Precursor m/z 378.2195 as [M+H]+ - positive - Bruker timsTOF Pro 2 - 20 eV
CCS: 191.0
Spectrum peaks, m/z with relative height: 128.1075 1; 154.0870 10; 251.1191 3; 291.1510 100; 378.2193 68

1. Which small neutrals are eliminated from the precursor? C4H9NO (morpholine) to 291.1510
2. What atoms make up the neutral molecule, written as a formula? C20H28FN3O3
3. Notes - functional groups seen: alcohol; tertiary amine; urea; benzene ring; morpholine; pyrrolidine; aryl fluoride
4. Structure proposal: O=C(NCC(c1ccc(F)cc1)N1CCOCC1)N1CCC2CCC(O)C21
